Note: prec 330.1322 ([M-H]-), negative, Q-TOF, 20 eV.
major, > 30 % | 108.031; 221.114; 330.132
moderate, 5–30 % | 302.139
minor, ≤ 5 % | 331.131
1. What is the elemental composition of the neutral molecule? C14H17N7O3
2. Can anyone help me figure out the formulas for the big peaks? 302.139 C13H16N7O2-; 221.114 C9H13N6O-; 108.031 C3H2N5-
3. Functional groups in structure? amide
4. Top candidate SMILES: Cc1ocnc1C(=O)NC(CC(C)C)c1nc(-c2nnc[nH]2)no1
